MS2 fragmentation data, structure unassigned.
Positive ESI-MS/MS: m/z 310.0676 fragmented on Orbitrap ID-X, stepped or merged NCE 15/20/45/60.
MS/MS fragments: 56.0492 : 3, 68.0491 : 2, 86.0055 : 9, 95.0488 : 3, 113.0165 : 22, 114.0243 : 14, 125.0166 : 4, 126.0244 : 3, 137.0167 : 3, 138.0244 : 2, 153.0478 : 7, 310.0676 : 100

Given [M+H]+, one obtains M = 310.0676 - 1.0073 = 309.0603 Da.
Candidate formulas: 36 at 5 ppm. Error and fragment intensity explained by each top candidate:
C13H15N3O2S2 -0.8 ppm, 100%
C11H9F2N7S -1.6 ppm, 96%
C10H13F2N3O4S +2.7 ppm, 100%
C10H16FN3O3S2 -4.5 ppm, 100%
Coverage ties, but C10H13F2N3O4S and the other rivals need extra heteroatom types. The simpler C13H15N3O2S2 is right (-0.8 ppm; RDBE 8).
Main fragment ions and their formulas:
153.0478 C7H9N2S+, loss of C6H7NO2S
125.0166 C5H5N2S+, loss of C8H11NO2S
114.0243 C4H6N2S+, loss of C9H10NO2S
113.0165 C4H5N2S+, loss of C9H11NO2S
86.0055 C3H4NS+, loss of C10H12N2O2S
Best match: O=S(=O)(NC1CCN(c2nccs2)C1)c1ccccc1 [C13H15N3O2S2]
